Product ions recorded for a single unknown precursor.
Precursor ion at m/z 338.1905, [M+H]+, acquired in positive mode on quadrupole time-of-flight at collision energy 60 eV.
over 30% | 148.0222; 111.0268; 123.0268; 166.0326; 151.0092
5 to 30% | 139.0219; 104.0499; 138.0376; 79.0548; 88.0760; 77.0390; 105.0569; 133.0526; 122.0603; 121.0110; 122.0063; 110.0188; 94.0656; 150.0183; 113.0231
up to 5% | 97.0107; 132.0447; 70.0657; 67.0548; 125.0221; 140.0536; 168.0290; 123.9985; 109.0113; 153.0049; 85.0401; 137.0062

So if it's [M+H]+, the molecule itself is 338.1905 - 1.0073 = 337.1832 Da.
Neutral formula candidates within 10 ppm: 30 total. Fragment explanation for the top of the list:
C17H27N3O2S +2.4 ppm, 95%
C12H28ClN7S +5.0 ppm, 45%
C10H24FN9OS +7.0 ppm, 60%
C12H25F2N7S -8.3 ppm, 45%
C22H27NS -9.5 ppm, 69%
Peak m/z 166.0326 is consistent with C8H8NOS+, a subformula of C17H27N3O2S but not of C22H27NS.
Given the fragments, C17H27N3O2S is the most plausible formula (+2.4 ppm; RDBE 6).
So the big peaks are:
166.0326 C8H8NOS+, loss of C9H20N2O
151.0092 C7H5NOS+, loss of C10H23N2O
148.0222 C8H6NS+, loss of C9H22N2O2
138.0376 C7H8NS+, loss of C10H20N2O2
123.0268 C7H7S+, loss of C10H21N3O2
111.0268 C6H7S+, loss of C11H21N3O2
79.0548 C6H7+, loss of C11H21N3O2S
Spectrum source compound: CCC(C)(CNC(=O)N1CCc2sccc2C1)N1CCOCC1, C17H27N3O2S.
